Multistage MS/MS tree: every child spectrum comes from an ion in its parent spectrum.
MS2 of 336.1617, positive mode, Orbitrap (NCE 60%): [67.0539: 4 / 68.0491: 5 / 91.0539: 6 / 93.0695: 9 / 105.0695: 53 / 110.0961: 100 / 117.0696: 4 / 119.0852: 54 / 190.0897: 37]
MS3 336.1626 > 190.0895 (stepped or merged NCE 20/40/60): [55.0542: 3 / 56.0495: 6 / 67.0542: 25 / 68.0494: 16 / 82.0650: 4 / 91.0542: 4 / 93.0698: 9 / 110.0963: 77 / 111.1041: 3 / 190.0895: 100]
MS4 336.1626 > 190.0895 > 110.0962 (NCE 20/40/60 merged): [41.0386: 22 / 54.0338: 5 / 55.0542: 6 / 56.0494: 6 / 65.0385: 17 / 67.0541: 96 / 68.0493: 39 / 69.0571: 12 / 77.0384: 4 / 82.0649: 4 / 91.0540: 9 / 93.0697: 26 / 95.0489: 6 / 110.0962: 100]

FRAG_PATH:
C18H26NO3S+ -(C10H10O)-> C8H16NO2S+ -(CH4O2S)-> C7H12N+
adduct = [M+H]+
formula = C18H25NO3S
smiles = C(=O)(CCc1ccccc1C)N1C2CCC1CC(S(C)(=O)=O)C2
